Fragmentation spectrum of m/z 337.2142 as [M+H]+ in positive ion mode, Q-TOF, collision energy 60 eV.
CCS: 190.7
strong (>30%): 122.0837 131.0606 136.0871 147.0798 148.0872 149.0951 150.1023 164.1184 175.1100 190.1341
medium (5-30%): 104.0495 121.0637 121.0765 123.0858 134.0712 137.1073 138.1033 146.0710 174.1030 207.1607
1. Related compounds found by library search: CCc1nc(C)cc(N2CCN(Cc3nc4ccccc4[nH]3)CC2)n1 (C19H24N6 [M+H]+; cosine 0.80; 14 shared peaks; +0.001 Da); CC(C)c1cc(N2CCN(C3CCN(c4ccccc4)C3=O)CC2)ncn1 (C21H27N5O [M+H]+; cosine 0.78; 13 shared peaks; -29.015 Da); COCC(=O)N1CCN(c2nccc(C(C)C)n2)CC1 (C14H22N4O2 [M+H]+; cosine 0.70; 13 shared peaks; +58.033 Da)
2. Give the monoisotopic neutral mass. 336.2062
3. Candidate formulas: C19H24N6 (+2.0 ppm), C18H28N2O4 (+6.0 ppm), C16H30F2N2OS (+6.6 ppm), C16H28N6S (-8.0 ppm), C12H29N6O3P (+9.1 ppm); 25 CHNOPSFCl formulas within 10 ppm
4. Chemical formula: C19H24N6
5. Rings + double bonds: 11
6. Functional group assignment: tertiary amine, benzene ring, piperazine, imidazole, pyrimidine
7. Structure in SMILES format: CC(C)c1cc(N2CCN(Cc3nc4ccccc4[nH]3)CC2)ncn1
